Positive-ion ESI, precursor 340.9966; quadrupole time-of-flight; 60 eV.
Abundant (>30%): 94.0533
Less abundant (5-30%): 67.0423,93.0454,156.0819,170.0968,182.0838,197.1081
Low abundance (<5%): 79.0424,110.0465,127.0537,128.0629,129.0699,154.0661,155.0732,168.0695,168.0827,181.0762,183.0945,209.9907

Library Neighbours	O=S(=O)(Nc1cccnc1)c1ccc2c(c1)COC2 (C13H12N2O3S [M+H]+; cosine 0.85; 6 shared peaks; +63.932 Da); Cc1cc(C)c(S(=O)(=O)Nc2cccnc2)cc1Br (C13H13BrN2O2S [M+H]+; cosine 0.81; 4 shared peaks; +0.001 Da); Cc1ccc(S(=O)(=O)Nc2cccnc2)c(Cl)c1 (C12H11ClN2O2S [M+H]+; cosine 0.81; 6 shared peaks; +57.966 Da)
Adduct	[M+H]+
Neutral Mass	339.9881
Formula	C13H13BrN2O2S
Rdbe	8
Smiles	Cc1cc(Br)c(S(=O)(=O)Nc2cccnc2)cc1C
